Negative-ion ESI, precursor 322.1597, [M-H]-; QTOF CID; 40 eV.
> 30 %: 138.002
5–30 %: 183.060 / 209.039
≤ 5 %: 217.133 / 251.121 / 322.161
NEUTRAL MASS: 323.1667
FORMULA: C16H25N3O2S
FRAGMENTS: 209.039 C9H9N2O2S-, 183.060 C8H11N2OS-, 138.002 C6H4NOS-
SMILES: N(CC)C(=O)c1cc(NC(=O)N2CCCCCCC2)c(C)s1
NAME: N-[5-(ethylcarbamoyl)-2-methylthiophen-3-yl]azocane-1-carboxamide
